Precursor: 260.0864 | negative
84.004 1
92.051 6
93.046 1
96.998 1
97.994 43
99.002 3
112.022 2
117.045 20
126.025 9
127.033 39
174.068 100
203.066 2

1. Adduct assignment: [M-H]-
2. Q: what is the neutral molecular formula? C13H15N3OS
3. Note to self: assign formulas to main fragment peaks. 127.033 C5H7N2S-; 126.025 C5H6N2S-; 97.994 C3H2N2S-; 92.051 C6H6N-
4. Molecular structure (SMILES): c1(CC)csc(NC(=O)CNc2ccccc2)n1
5. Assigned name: N-(4-ethyl-1,3-thiazol-2-yl)-2-(phenylamino)acetamide
6. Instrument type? Bruker timsTOF Pro 2
7. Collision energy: 40 eV
8. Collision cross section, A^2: 165.1
